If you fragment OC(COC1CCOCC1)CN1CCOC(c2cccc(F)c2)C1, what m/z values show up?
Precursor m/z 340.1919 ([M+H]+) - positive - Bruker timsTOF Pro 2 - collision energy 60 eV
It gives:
> 30 %	103.0547 [C8H7+], 109.0454 [C7H6F+], 123.0611 [C8H8F+], 135.0526, 148.0563 [C9H7FN+], 150.0716 [C9H9FN+], 164.0874 [C10H11FN+]
5–30 %	136.0562 [C8H7FN+]
Ion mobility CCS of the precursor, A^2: 181.5
